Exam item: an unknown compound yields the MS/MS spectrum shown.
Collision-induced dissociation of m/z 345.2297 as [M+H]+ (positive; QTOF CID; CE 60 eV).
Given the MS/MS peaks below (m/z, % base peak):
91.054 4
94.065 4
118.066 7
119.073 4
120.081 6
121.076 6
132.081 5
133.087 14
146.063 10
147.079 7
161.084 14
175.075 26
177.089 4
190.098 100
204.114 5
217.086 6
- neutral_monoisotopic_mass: 344.2212
- Annotate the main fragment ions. 217.086 C11H11N3O2+; 204.114 C11H14N3O+; 190.098 C10H12N3O+; 132.081 C9H10N+; 120.081 C8H10N+; 119.073 C8H9N+; 118.066 C8H8N+; 94.065 C6H8N+
- Identify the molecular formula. C19H28N4O2
- Unsaturation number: 8
- Substructure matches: amide; pyridine; pyrazole
- SMILES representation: Cc1nc2c(c(C)c1CCC(=O)N1CCCCC(C)C1)c(=O)[nH]n2C
